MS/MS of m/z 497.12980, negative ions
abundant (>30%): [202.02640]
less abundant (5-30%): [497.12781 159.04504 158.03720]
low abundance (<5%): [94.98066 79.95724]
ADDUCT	[M-H]-
CANDIDATE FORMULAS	C22H26O13 (-0.5 ppm), C19H26F4N4O3S2 (-2.3 ppm), C17H20F6N8OS (-2.9 ppm), C28H23FN4S2 (+4.5 ppm); 233 CHNOPSFCl formulas within 5 ppm
FORMULA	C22H26O13
PRECURSOR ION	C22H25O13-
FRAGMENTS	202.02640 C11H6O4-, 159.04504 C10H7O2-, 158.03720 C10H6O2-
RDBE	10
CLASS	Carbohydrates and carbohydrate conjugates
GROUPS	carboxylic acid, phenol, alcohol, glycoside, benzene ring
SMILES	OC1C(COC2OCC(O)C(O)C2O)OC(Oc2cc(C(=O)O)c(O)c3ccccc23)C(O)C1O
INSTRUMENT	Orbitrap ID-X, MSn scans merged into one pseudo-MS2
COLLISION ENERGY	NCE 20/40/45/60 merged
